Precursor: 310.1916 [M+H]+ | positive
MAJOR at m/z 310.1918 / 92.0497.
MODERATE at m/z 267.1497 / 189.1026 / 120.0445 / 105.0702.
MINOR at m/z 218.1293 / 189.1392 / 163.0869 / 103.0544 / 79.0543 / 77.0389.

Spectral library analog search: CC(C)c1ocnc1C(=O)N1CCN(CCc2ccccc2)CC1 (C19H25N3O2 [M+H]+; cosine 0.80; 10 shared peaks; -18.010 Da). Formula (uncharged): C19H23N3O. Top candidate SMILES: Cc1cncc(C(=O)N2CCN(CCc3ccccc3)CC2)c1. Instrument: Bruker timsTOF Pro 2. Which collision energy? 20/40/60 eV combined. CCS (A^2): 181.0.
